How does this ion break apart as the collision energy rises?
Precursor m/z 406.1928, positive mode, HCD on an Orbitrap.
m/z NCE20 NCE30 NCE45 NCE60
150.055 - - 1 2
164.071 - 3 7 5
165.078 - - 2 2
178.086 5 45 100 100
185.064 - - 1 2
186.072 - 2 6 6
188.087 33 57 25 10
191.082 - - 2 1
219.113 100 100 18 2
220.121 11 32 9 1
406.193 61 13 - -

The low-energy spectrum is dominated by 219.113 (C12H15N2O2+), the high-energy spectrum by 178.086 (C10H12NO2+).
ADDUCT: [M+H]+
FRAGMENTS: 220.121 C12H16N2O2+, 219.113 C12H15N2O2+, 188.087 C12H11FN+, 178.086 C10H12NO2+
FORMULA: C24H24FN3O2
NAME: Adoprazine
SMILES: Fc1ccc(-c2cncc(CN3CCN(c4cccc5c4OCCO5)CC3)c2)cc1
